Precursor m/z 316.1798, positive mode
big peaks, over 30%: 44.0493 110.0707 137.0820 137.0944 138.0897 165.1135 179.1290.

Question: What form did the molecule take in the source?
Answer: [M+H]+
Question: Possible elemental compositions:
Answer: C13H25N5O2S (-1.2 ppm), C11H19F2N9 (-2.0 ppm), C13H22F5N3 (-2.7 ppm); 11 CHNOPSFCl formulas within 5 ppm
Question: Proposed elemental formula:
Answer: C13H25N5O2S
Question: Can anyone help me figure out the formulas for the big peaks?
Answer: 165.1135 C8H13N4+; 137.0944 C7H11N3+; 44.0493 C2H6N+
Question: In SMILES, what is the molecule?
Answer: CCCCS(=O)(=O)NCCNc1cc(NCC)nc(C)n1
Question: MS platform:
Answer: Orbitrap ID-X
Question: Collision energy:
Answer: NCE 60%
